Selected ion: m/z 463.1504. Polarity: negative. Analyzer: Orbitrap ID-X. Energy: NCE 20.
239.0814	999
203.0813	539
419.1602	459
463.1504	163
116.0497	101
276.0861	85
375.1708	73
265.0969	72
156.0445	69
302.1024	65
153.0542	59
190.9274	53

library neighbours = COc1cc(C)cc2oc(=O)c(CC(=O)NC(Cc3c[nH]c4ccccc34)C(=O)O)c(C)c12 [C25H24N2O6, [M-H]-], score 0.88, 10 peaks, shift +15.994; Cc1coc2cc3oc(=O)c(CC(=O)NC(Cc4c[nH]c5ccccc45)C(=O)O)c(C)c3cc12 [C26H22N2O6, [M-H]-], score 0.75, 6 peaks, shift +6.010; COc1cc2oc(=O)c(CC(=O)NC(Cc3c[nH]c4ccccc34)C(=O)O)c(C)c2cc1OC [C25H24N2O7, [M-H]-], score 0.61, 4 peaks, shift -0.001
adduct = [M-H]-
candidate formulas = C25H24N2O7 (-1.5 ppm), C21H29ClN6S2 (-1.5 ppm), C13H28Cl2F2N10S (+2.7 ppm), C15H33N2O10PS (-3.6 ppm), C25H28Cl2F2N2 (-4.5 ppm); 150 CHNOPSFCl formulas within 5 ppm
formula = C25H24N2O7
name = EiM07-20344
smiles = c1(OC)cc(OC)cc2oc(=O)c(CC(=O)NC(Cc3c[nH]c4ccccc34)C(=O)O)c(C)c12
